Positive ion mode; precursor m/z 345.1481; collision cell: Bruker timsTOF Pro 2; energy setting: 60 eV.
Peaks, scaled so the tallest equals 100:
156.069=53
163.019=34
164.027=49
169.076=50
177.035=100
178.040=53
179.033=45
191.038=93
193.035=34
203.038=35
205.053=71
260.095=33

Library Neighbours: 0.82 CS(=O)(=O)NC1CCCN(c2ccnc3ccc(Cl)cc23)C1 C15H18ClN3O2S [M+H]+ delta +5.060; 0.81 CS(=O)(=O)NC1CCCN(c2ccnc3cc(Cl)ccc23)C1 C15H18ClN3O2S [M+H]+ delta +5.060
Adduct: [M+H]+
Formula: C18H21ClN4O
Precursor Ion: C18H22ClN4O+
Fragments: 205.053 C11H10ClN2+, 191.038 C10H8ClN2+, 156.069 C10H8N2+
Smiles: O=C(CN1CCN(c2ccnc3cc(Cl)ccc23)CC1)NC1CC1
Name: 2-[4-(7-chloroquinolin-4-yl)piperazin-1-yl]-N-cyclopropylacetamide
